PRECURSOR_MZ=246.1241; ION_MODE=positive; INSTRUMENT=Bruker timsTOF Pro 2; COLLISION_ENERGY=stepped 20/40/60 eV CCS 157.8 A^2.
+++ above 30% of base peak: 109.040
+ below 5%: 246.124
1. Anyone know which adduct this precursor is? [M+H]+
2. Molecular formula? C13H15N3O2
3. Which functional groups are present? amide, benzene ring, pyrazole
4. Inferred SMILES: CCOc1cccc(NC(=O)c2cc(C)n[nH]2)c1
